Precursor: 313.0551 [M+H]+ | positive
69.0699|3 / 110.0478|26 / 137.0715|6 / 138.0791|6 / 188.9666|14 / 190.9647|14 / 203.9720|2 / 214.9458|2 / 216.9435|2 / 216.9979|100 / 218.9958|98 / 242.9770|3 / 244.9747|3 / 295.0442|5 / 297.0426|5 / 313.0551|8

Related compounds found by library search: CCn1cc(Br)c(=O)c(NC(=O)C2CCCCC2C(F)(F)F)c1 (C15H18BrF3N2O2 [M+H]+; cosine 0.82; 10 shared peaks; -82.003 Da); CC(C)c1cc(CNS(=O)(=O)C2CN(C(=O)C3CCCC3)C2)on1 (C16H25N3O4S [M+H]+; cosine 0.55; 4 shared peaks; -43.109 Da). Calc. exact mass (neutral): 312.0473. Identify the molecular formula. C13H17BrN2O2. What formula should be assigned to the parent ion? C13H18BrN2O2+. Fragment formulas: 295.0442 C13H16BrN2O+, 242.9770 C8H8BrN2O2+, 216.9979 C7H10BrN2O+, 188.9666 C5H6BrN2O+, 138.0791 C7H10N2O+, 137.0715 C7H9N2O+, 69.0699 C5H9+. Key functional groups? amide; pyridine; aryl bromide. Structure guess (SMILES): CCn1cc(Br)c(=O)c(NC(=O)C(C)C2CC2)c1. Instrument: Bruker timsTOF Pro 2. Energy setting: stepped 20/40/60 eV. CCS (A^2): 163.7.
